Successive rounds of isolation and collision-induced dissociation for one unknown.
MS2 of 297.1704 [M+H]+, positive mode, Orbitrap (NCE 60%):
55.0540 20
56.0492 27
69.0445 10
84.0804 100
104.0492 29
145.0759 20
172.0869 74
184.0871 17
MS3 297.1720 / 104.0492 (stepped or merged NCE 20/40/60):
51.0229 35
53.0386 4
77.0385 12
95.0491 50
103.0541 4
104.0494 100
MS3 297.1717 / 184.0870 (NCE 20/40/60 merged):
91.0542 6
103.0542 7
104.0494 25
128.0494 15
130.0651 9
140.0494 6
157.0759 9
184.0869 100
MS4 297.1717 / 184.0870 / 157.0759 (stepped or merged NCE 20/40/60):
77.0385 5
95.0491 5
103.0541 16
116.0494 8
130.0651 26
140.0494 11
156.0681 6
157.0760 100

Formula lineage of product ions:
C17H21N4O+, minus C6H11NO gives C11H10N3+, minus CHN gives C10H9N2+
Formula	C17H20N4O
Smiles	N1(C(C)=O)CCC(Nc2cc(-c3ccccc3)ncn2)CC1
